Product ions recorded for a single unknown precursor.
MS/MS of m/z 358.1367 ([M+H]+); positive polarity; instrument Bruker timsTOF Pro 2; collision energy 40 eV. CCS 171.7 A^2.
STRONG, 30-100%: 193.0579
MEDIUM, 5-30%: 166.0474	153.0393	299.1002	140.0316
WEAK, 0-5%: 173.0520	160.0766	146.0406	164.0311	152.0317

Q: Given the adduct [M+H]+, what is the neutral mass? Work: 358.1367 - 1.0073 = 357.1294 Da.
Formula: C19H17F2N3O2, +1.5 ppm, RDBE 12 (one of 78 candidates at 10 ppm).
Explaining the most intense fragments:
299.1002 C17H13F2N2O+, loss of C2H5NO
193.0579 C10H7F2N2+, loss of C9H11NO2
Top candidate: 2-(3-{[1-(2,4-difluorophenyl)-1H-pyrazol-3-yl]methoxy}phenyl)-N-methylacetamide, C19H17F2N3O2, SMILES CNC(=O)Cc1cccc(OCc2ccn(-c3ccc(F)cc3F)n2)c1
